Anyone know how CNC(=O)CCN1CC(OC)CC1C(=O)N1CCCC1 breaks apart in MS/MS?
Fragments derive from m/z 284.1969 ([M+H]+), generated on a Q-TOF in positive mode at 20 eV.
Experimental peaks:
84.0811 4.6 / 122.0602 2.5 / 153.1025 24.2 / 185.1290 100.0 / 199.1446 4.0 / 211.1446 13.4 / 284.1974 37.2
